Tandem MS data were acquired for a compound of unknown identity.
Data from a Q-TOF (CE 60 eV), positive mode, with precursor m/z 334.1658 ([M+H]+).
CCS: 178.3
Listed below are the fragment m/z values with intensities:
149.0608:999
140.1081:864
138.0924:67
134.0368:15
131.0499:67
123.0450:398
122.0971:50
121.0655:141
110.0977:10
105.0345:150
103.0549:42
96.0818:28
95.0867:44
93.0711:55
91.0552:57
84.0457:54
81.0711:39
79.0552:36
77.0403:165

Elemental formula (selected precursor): C18H24NO5+
Main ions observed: 149.0608 C9H9O2+; 140.1081 C8H14NO+; 123.0450 C7H7O2+
Calculated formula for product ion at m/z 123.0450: C7H7O2+
What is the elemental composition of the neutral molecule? C18H23NO5
Number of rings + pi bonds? 8
Functional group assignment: carboxylic acid, amide, benzene ring, piperidine
Annotation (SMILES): c12ccc(CC(=O)N3CCCCC3CCC(=O)O)cc1OCCO2
Proposed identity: 3-{1-[2-(2,3-dihydro-1,4-benzodioxin-6-yl)acetyl]piperidin-2-yl}propanoic acid
